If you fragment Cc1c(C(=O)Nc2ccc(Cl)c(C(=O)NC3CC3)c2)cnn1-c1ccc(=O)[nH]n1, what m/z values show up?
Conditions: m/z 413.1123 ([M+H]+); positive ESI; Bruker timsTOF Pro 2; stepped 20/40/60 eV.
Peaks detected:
146.0481 3
148.0513 6
179.9861 6
203.0574 71
356.0561 100
413.1127 4
